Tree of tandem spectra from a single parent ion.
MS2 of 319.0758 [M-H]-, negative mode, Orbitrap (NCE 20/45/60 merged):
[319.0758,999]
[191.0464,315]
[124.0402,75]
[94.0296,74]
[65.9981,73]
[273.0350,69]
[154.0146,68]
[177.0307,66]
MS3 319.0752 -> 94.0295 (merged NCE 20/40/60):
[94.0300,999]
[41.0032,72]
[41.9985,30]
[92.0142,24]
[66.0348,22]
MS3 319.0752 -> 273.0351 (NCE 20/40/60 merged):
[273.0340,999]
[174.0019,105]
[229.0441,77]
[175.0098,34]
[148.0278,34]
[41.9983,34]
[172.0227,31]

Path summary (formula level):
C15H15N2O4S- -(C10H11NO3S)-> C5H4NO-
C15H15N2O4S- -(C2H6O)-> C13H9N2O3S-
From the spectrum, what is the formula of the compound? C15H16N2O4S
Best-matching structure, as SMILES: COc1cc(=O)[nH]cc1C(=O)N1CCOC(c2ccsc2)C1
